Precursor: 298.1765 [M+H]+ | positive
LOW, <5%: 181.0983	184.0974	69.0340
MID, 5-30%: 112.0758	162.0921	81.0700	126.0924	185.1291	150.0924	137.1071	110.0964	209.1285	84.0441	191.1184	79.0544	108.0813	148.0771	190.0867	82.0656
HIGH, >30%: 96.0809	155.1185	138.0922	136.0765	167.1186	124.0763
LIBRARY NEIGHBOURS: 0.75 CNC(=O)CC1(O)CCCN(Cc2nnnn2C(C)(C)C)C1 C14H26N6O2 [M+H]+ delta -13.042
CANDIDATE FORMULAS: C14H23N3O4 (+1.2 ppm), C13H28ClNO4 (-4.9 ppm), C14H23F4NO (-7.9 ppm), C12H22F3N3O2 (+9.5 ppm); 18 CHNOPSFCl formulas within 10 ppm
FORMULA: C14H23N3O4
FRAGMENTS: 167.1186 C9H15N2O+, 162.0921 C10H12NO+, 155.1185 C8H15N2O+, 138.0922 C8H12NO+, 136.0765 C8H10NO+, 124.0763 C7H10NO+, 112.0758 C6H10NO+, 96.0809 C6H10N+
SMILES: CNC(=O)CC1(O)CCCN(C(=O)C2CN(C(C)=O)C2)C1
NAME: 2-[1-(1-acetylazetidine-3-carbonyl)-3-hydroxypiperidin-3-yl]-N-methylacetamide
INSTRUMENT: Bruker timsTOF Pro 2
COLLISION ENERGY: 40 eV
CCS: 158.5
